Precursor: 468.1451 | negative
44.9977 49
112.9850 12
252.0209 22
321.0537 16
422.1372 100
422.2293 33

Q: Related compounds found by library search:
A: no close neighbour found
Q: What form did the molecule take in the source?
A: [M+HCOO]-
Q: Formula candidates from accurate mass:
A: C17H19F2N7O4 (+0.6 ppm), C22H22ClN5O2 (+1.6 ppm), C11H30ClN7O4S2 (-4.8 ppm); 89 CHNOPSFCl formulas within 5 ppm
Q: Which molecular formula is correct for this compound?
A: C22H22ClN5O2
Q: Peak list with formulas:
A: 422.1372 C22H21ClN5O2-, 321.0537 C17H10ClN4O-
Q: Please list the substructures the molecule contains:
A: amide; methoxy; benzene ring; aryl chloride
Q: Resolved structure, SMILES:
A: CCNC(=O)CC1N=C(c2ccc(Cl)cc2)c2cc(OC)ccc2-n2c(C)nnc21
Q: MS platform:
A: Orbitrap ID-X
Q: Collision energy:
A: merged NCE 15/20/60
